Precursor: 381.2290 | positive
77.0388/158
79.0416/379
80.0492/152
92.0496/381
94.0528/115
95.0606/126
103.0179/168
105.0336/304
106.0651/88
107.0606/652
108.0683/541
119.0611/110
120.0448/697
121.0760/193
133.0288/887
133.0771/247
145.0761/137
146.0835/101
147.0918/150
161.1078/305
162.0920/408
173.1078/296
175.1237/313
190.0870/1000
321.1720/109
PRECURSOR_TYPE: [M+H]+. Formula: C22H28N4O2. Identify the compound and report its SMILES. CCCNC(=O)c1cccc(C(=O)NCC2CCN(c3ccncc3)CC2)c1. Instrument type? Bruker timsTOF Pro 2. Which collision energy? 60 eV. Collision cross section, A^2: 190.4.
